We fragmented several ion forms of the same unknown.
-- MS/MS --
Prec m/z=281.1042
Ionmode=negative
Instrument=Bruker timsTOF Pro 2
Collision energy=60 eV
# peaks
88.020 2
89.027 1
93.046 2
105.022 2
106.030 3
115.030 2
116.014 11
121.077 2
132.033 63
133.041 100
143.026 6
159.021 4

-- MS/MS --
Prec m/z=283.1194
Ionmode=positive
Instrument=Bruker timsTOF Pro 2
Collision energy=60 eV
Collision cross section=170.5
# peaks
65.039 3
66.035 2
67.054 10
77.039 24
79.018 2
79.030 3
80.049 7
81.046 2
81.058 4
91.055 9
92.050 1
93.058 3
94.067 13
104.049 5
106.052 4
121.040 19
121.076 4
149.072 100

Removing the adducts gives 282.1115 from 281.1042 as [M-H]-; 282.1121 from 283.1194 as [M+H]+.
Formula	C15H14N4O2
Fragments	from the [M-H]- precursor, 159.021 C8H3N2O2-; 143.026 C8H3N2O-; 133.041 C7H5N2O-; 132.033 C7H4N2O-; 116.014 C7H2NO-
Smiles	c1(C(=O)Nc2cc(C#N)ccc2O)[nH]nc2c1CCCC2
